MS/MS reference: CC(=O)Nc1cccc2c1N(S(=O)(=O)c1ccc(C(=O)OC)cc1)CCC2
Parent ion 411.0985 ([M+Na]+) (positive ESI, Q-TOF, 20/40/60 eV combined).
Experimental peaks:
130.065;0.15 [C9H8N+]
147.092;0.29 [C9H11N2+]
189.103;0.05
195.090;0.08 [C11H12N2Na+]
196.061;0.20
197.069;0.12 [C10H10N2NaO+]
211.084;0.72 [C11H12N2NaO+]
212.092;0.22
254.072;0.12 [C11H14N2O3S+]
411.101;1.00 [C19H20N2NaO5S+]
